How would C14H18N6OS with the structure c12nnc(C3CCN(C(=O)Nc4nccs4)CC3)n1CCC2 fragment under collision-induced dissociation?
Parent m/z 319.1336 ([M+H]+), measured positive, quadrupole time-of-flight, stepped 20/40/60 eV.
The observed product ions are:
| m/z | rel. int. | ion |
|---|---|---|
| 82.066 | 34 | C5H8N+ |
| 110.072 | 72 | C5H8N3+ |
| 126.997 | 140 | C4H3N2OS+ |
| 176.119 | 69 | C10H14N3+ |
| 191.130 | 30 | C10H15N4+ |
| 193.146 | 999 | C10H17N4+ |
Collision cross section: 171.0
